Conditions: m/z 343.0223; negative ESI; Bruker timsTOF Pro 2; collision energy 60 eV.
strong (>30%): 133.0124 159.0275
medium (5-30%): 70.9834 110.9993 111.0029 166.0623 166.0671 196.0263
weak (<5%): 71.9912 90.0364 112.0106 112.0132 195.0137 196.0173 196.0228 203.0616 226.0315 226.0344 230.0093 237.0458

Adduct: [M-H]-
Neutral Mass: 344.0289
Candidate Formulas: C16H12N2O3S2 (+1.9 ppm), C14H9N4O5P (-4.3 ppm), C12H16Cl2F2N2OS (-9.5 ppm); 137 CHNOPSFCl formulas within 10 ppm
Formula: C16H12N2O3S2
Fragments: 196.0228 C12H6NS-, 159.0275 C10H7S-, 112.0106 C4H4N2S-, 111.0029 C4H3N2S-
Smiles: O=C(O)c1csc(CNC(=O)c2sccc2-c2ccccc2)n1
Name: 2-{[(3-phenylthiophen-2-yl)formamido]methyl}-1,3-thiazole-4-carboxylic acid
